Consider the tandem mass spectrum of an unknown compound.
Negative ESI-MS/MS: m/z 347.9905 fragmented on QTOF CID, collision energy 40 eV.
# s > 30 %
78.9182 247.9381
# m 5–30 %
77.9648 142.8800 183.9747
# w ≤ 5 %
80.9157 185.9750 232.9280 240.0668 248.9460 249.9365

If [M-H]- is correct, the neutral compound is 347.9905 + 1.0073 = 348.9978 Da.
Elemental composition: C12H16BrNO4S, -1.6 ppm, RDBE 5.
Major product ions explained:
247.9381 C7H7BrNO2S-, loss of C5H8O2
232.9280 C7H6BrO2S-, loss of C5H9NO2
78.9182 Br-, loss of C12H15NO4S; bromide
77.9648 NO2S-, loss of C12H15BrO2
Q: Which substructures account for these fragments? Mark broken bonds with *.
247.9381 *NS(=O)(=O)c1cc(C)ccc1Br
232.9280 *S(=O)(=O)c1cc(C)ccc1Br
77.9648 *NS(*)(=O)=O
Identified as Cc1ccc(Br)c(S(=O)(=O)NC(C(=O)O)C(C)C)c1 (molecular formula C12H16BrNO4S).
